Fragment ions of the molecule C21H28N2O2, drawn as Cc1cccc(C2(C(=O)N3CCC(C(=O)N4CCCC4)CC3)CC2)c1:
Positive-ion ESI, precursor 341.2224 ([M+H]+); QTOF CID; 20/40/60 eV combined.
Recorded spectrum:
mass,Relative intensity
91.056,31.6
115.055,10.7
116.063,19.4
129.071,9.3
131.086,100.0
159.081,12.3
183.150,5.8
341.223,66.0
Collision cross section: 183.4
